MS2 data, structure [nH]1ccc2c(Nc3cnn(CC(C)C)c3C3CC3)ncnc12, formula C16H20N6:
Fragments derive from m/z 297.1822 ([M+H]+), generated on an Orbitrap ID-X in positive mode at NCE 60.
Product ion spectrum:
57.0696/0.53; 68.0491/0.50; 80.0491/1.00; 107.0601/0.54; 118.0396/0.90; 119.0475/0.60; 134.0584/0.34; 135.0663/0.57; 147.0663/0.64; 197.0822/0.67; 211.0729/0.35; 212.0808/0.36
